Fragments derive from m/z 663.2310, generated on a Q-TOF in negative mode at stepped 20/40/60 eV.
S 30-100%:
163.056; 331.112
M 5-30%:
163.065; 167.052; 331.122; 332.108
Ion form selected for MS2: [2M-H]-. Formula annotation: C17H20N2O3S. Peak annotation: 167.052 C12H7O-. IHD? 9. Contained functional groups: amide, sulfonamide, benzene ring, pyrrolidine. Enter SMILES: CS(=O)(=O)NC1CCN(C(=O)Cc2cccc3ccccc23)C1.
